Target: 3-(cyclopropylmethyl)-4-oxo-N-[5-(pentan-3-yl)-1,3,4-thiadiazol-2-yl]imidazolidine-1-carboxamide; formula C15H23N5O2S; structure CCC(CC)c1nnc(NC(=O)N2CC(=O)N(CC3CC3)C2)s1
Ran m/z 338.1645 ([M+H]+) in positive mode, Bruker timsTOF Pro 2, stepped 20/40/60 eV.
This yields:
s, over 30% | 198.0706 [C8H12N3OS+]
m, 5 to 30% | 84.0816 [C5H10N+] / 127.9920 [C3H2N3OS+] / 141.1028 [C7H13N2O+] / 154.0075 [C5H4N3OS+] / 227.0967 [C9H15N4OS+] / 255.0916 [C10H15N4O2S+] / 338.1649 [C15H24N5O2S+]
w, up to 5% | 87.0562 [C3H7N2O+] / 125.1081 [C7H13N2+] / 169.0310
Collision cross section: 190.1
